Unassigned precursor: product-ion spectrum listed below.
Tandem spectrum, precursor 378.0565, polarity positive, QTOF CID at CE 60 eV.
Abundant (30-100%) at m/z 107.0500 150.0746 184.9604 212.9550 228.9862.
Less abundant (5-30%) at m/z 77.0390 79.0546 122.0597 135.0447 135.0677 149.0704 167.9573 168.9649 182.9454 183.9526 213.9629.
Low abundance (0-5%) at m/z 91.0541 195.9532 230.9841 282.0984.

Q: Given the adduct [M+H]+, what is the neutral mass? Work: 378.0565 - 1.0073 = 377.0492 Da.
Elemental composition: C15H16BrN5O2, +1.3 ppm, RDBE 10.
My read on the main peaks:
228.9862 C9H10BrO2+, loss of C6H7N5
212.9550 C8H6BrO2+, loss of C7H11N5
184.9604 C7H6BrO+, loss of C8H11N5O
135.0447 C8H7O2+, loss of C7H10BrN5
107.0500 C7H7O+, loss of C8H10BrN5O; hydroxybenzyl
The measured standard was N-[(2-bromo-4,5-dimethoxyphenyl)methyl]-2-methyl-[1,2,4]triazolo[1,5-b]pyridazin-6-amine (C15H16BrN5O2), SMILES COc1cc(Br)c(CNc2ccc3nc(C)nn3n2)cc1OC.
